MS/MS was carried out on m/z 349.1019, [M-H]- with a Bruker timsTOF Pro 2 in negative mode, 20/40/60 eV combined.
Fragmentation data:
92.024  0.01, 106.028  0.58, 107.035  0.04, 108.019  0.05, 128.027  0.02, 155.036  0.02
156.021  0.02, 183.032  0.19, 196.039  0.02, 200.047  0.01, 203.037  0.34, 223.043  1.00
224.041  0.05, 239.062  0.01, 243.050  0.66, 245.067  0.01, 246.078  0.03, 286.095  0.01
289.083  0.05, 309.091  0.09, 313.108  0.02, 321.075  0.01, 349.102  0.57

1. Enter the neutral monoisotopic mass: 350.1103
2. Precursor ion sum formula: C15H12F3N6O-
3. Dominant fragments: 309.091 C15H10FN6O-, 243.050 C9H6F3N4O-, 223.043 C9H5F2N4O-, 203.037 C9H4FN4O-, 183.032 C9H3N4O-
4. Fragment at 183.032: C9H3N4O-
5. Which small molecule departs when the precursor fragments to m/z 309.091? F2H2
6. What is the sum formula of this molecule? C15H13F3N6O
7. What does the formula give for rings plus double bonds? 11
8. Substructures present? aniline nitrogen, pyridine, pyrrolidine, imidazole, trifluoromethyl
9. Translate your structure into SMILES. FC(F)(F)C1(c2nc(-c3ncc[nH]3)no2)CCN(c2ccccn2)C1
